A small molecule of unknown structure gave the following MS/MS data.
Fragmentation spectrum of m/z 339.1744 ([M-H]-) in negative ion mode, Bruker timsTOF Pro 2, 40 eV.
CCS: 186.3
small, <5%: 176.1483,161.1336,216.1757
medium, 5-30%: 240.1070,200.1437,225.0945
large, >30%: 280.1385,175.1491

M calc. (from [M-H]-): 339.1744 + 1.0073 = 340.1817 Da
formula_candidates=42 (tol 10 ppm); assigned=C17H28N2O3S; error=-1.1 ppm; rdbe=5
Peak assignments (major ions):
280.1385 C15H22NO2S-, loss of C2H5NO
240.1070 C12H18NO2S-, loss of C5H9NO
225.0945 C12H17O2S-, loss of C5H10N2O
The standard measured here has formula C17H28N2O3S and structure Cc1cc(C(C)(C)C)cc(C)c1S(=O)(=O)NC(C)(C)CC(N)=O.
Some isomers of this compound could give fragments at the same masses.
